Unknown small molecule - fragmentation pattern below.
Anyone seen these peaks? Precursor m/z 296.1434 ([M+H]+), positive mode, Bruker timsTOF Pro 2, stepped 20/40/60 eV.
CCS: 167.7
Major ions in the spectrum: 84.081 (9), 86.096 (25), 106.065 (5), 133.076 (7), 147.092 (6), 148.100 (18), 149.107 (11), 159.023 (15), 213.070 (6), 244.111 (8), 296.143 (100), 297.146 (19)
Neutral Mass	295.1354
Precursor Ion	C14H22N3O2S+
Fragments	244.111 C10H18N3O2S+; 149.107 C9H13N2+; 148.100 C9H12N2+; 86.096 C5H12N+; 84.081 C5H10N+
Formula	C14H21N3O2S
Rdbe	6
Groups	sulfonamide; pyrazole; alkyne
Smiles	CC#CCn1nc(C)c(S(=O)(=O)N(CC)C2CC2)c1C
